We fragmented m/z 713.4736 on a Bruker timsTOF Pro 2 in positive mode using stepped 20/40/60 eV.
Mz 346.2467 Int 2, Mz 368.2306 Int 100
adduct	[2M+Na]+
neutral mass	345.2416
formula	C20H31N3O2
fragments	368.2306 C20H31N3NaO2+
